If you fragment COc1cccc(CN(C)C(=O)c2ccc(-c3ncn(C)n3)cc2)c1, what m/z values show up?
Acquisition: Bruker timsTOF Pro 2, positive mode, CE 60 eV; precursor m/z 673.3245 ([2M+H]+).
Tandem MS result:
91.0555	58	C7H7+
121.0655	999	C8H9O+
186.0670	389	C10H8N3O+
199.0991	84	C11H11N4+
208.1445	34
337.1664	224	C19H21N4O2+
CCS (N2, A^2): 266.9
